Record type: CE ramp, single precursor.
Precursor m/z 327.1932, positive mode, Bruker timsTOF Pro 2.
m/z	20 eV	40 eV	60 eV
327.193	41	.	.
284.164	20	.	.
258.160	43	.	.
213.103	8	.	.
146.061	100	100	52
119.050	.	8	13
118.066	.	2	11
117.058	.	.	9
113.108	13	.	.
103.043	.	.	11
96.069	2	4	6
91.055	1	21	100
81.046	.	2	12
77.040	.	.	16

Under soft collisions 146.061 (C9H8NO+) leads; under hard collisions 91.055 (C7H7+) leads.
{"adduct": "[M+H]+", "fragments": "284.164 C16H20N4O+, 258.160 C15H20N3O+, 146.061 C9H8NO+, 119.050 C8H7O+, 118.066 C8H8N+, 113.108 C6H13N2+, 103.043 C7H5N+, 91.055 C7H7+", "formula": "C17H22N6O", "smiles": "COc1ccc(CN2CC(N(C)C)C(n3ccnn3)C2)cc1C#N"}
